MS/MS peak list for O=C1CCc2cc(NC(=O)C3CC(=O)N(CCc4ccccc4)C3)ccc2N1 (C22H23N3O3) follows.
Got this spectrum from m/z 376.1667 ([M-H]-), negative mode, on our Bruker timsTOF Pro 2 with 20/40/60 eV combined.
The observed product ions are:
98.0246, 76 = C4H4NO2-
110.0246, 23 = C5H4NO2-
133.0402, 38 = C7H5N2O-
160.0637, 43 = C9H8N2O-
161.0725, 416 = C9H9N2O-
187.0503, 63 = C10H7N2O2-
215.0829, 224 = C12H11N2O2-
242.0690, 54
243.0774, 305 = C13H11N2O3-
272.1046, 725 = C14H14N3O3-
376.1672, 999 = C22H22N3O3-
